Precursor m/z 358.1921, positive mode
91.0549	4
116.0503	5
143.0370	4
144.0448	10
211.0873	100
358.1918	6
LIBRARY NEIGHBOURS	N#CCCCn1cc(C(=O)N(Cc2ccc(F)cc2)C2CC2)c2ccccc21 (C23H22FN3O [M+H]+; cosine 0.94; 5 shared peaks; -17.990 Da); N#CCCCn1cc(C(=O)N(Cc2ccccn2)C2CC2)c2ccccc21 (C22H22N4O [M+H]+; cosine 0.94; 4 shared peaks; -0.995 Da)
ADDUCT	[M+H]+
FORMULA	C23H23N3O
FRAGMENTS	211.0873 C13H11N2O+; 144.0448 C9H6NO+; 116.0503 C8H6N+
SMILES	N#CCCCn1cc(C(=O)N(Cc2ccccc2)C2CC2)c2ccccc21
NAME	N-benzyl-1-(3-cyanopropyl)-N-cyclopropyl-1H-indole-3-carboxamide
INSTRUMENT	Bruker timsTOF Pro 2
COLLISION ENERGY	20/40/60 eV combined
CCS	184.1
